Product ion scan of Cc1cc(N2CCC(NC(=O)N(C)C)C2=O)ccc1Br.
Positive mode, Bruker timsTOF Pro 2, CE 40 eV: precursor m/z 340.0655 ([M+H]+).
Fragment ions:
big peaks [> 30 %]: 252.0023 / 173.0841 / 197.9921 | mid-size peaks [5–30 %]: 295.0080 / 144.0814 / 195.9758 / 224.0070 / 267.0135 / 72.0452 / 145.0888 / 216.0896 / 130.0656
